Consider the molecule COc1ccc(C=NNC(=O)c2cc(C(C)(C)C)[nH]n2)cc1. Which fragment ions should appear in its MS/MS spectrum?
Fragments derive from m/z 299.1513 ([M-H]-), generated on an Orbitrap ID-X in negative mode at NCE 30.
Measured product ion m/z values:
166.0977 | 100 C8H12N3O- / 41.9980 | 25 CNO- / 299.1505 | 19 C16H19N4O2- / 123.0921 | 13 C7H11N2- / 65.0139 | 7 C3HN2- / 118.0292 | 6 C7H4NO- / 150.0791 | 5 C8H10N2O- / 138.0793 | 3 C7H10N2O- / 123.0558 | 3
